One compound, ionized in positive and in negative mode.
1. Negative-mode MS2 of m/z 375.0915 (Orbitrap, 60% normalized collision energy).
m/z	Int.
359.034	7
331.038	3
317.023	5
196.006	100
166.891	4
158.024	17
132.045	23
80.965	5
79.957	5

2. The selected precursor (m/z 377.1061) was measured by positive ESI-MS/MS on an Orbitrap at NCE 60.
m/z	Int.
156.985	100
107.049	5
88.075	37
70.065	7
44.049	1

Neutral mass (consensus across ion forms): 376.0988 from 375.0915 as [M-H]-, 376.0988 from 377.1061 as [M+H]+
1. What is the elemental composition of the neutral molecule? C19H18ClFN2O3
2. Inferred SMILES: O=C(Nc1ccc(CC(=O)N2CCOCC2)cc1)c1ccc(F)cc1Cl
